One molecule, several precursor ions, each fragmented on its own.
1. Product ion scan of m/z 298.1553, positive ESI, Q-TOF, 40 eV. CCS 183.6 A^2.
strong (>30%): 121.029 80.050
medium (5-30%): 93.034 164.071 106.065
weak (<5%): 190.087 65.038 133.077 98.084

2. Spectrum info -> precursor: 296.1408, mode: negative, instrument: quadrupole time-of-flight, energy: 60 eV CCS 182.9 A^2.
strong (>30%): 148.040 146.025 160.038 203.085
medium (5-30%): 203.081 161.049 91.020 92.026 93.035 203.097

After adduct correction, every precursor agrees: 297.1480 from 298.1553 as [M+H]+; 297.1481 from 296.1408 as [M-H]-.
Q: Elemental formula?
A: C17H19N3O2
Q: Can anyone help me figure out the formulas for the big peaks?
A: from the [M-H]- precursor, 161.049 C9H7NO2-; 148.040 C8H6NO2-; 146.025 C8H4NO2-; 93.035 C6H5O-; 91.020 C6H3O-
Q: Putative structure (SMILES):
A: O=C(c1cccc(O)c1)N1CCN(Cc2ccncc2)CC1
